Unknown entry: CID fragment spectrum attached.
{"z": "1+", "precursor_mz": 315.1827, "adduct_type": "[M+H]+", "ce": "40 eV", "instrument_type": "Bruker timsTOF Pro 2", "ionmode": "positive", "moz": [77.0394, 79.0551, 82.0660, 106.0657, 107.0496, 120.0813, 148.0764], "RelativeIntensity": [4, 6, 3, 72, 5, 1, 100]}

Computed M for [M+H]+: 315.1827 - 1.0073 = 314.1754
formula_candidates=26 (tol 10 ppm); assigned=C17H22N4O2; error=+3.7 ppm; rdbe=9
Given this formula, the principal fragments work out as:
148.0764 C9H10NO+, loss of C8H13N3O
106.0657 C7H8N+, loss of C10H15N3O2
79.0551 C6H7+, loss of C11H16N4O2
77.0394 C6H5+, loss of C11H18N4O2; phenyl
Structural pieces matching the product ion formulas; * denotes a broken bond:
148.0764 *Cc1cccc(NC(C)=O)c1
106.0657 *Cc1cccc(N*)c1
79.0551 *c1cccc(*)c1
77.0394 *c1cccc(*)c1
Note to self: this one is CC(=O)Nc1cccc(CN2CCC(c3nc(C)no3)CC2)c1, C17H22N4O2.
